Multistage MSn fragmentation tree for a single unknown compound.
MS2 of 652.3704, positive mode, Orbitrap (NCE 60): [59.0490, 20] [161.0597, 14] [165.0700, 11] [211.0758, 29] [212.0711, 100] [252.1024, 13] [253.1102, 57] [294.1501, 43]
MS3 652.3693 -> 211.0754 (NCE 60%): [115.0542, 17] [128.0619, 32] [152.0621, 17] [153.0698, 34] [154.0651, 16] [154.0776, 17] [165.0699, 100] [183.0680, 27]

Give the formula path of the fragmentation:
C34H54NO11+ -(C20H43NO9)-> C14H11O2+
Q: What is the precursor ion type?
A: [M+H]+
Q: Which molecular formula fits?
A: C34H53NO11
Q: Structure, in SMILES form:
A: C=CCN1CCC23c4c5ccc(O)c4OC2C(OCCOCCOCCOCCOCCOCCOCCOC)CCC3(O)C1C5
Q: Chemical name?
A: Naloxegol
